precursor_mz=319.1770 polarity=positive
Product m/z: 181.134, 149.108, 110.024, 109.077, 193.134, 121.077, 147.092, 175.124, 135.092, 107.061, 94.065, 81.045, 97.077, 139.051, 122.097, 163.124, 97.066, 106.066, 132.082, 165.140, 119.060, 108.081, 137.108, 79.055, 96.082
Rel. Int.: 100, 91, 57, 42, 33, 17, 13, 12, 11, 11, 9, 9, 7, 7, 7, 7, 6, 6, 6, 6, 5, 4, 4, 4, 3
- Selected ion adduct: [M+H]+
- Neutral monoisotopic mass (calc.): 318.1692
- Empirical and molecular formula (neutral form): C16H22N4O3
- Structure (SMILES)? CCn1cc(C2OCCCC2CNC(=O)c2ncoc2C)cn1
- Putative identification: N-{[(2R,3S)-2-(1-ethyl-1H-pyrazol-4-yl)oxan-3-yl]methyl}-5-methyl-1,3-oxazole-4-carboxamide
- Which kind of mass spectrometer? Bruker timsTOF Pro 2
- Energy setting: 40 eV
- CCS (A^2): 258.7
